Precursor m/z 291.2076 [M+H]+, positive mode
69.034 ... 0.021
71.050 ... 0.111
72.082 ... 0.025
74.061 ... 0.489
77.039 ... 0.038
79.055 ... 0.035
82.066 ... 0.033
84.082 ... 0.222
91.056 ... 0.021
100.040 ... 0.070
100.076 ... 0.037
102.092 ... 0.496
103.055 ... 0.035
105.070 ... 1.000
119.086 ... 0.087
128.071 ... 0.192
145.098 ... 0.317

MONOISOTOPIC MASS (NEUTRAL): 290.1994. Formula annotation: C17H26N2O2. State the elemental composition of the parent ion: C17H27N2O2+. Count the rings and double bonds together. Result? 6. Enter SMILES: C(C)(C)(CNC(=O)N(C)C1CCOC1)c1cccc(C)c1. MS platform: Bruker timsTOF Pro 2. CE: 40 eV. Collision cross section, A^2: 171.5.
